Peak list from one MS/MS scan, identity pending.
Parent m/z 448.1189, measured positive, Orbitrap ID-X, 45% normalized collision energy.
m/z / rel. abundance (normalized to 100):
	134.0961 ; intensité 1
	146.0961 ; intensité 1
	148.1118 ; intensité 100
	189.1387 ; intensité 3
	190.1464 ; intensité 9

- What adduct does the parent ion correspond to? [M+H]+
- Formula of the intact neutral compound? C21H25N3O2S3
- Suggested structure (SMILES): c1cc(C)c(C)c(N2CCN(S(=O)(=O)c3cc(-c4csc(C)n4)sc3C)CC2)c1
- Identity: 1-(2,3-DIMETHYLPHENYL)-4-{[2-METHYL-5-(2-METHYL-1,3-THIAZOL-4-YL)THIOPHEN-3-YL]SULFONYL}PIPERAZINE
